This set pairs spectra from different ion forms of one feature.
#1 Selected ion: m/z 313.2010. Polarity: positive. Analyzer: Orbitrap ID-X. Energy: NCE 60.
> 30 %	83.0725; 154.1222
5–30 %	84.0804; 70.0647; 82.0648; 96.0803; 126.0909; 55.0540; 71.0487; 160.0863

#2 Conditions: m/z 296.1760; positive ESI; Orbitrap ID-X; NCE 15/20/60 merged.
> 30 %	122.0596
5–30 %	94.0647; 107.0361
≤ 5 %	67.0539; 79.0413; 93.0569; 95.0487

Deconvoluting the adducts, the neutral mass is 295.1672 from 313.2010 as [M+NH4]+, 295.1687 from 296.1760 as [M+H]+.
Question: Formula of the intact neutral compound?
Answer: C18H21N3O
Question: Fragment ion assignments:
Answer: from the [M+NH4]+ precursor, 96.0803 C6H10N+; 84.0804 C5H10N+; 83.0725 C5H9N+; 82.0648 C5H8N+; 70.0647 C4H8N+
Question: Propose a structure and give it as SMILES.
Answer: c12ccccc1N(C1CC1)CCN2C(=O)c1cc[nH]c1CC
